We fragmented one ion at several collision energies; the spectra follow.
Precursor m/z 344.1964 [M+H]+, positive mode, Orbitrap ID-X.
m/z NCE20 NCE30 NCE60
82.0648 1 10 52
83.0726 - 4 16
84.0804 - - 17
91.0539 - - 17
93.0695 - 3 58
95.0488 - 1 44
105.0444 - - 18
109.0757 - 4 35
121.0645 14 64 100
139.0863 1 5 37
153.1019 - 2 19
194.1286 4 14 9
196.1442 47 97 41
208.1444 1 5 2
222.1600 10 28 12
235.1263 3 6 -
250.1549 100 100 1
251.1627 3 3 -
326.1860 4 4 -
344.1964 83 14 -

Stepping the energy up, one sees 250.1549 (C13H20N3O2+) lose its lead to 121.0645 (C8H9O+).
{"formula": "C19H25N3O3", "smiles": "CC(Oc1ccccc1)C(=O)N1CCC(c2nnc(C(C)C)o2)CC1"}
